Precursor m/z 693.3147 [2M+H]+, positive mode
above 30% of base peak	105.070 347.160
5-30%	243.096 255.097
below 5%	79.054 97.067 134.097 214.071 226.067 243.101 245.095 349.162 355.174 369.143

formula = C18H22N2O5
groups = carboxylic acid, amide, lactam, benzene ring, morpholine
smiles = Cc1ccc(CN2CC(C(=O)N3CCOC(C(=O)O)C3)CC2=O)cc1
instrument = Bruker timsTOF Pro 2
collision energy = 40 eV
ccs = 252.0
